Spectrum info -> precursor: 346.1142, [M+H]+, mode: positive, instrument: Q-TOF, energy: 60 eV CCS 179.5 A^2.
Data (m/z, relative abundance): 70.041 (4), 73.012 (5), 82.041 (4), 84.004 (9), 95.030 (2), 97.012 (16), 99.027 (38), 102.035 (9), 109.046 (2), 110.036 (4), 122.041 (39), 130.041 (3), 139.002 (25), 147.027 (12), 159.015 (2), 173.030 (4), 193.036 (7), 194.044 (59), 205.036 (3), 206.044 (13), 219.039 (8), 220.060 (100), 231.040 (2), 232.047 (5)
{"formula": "C16H16FN5OS", "smiles": "Cc1nc(-c2ccccc2F)sc1C(C)NC(=O)Cn1cncn1", "name": "N-{1-[2-(2-fluorophenyl)-4-methyl-1,3-thiazol-5-yl]ethyl}-2-(1H-1,2,4-triazol-1-yl)acetamide"}
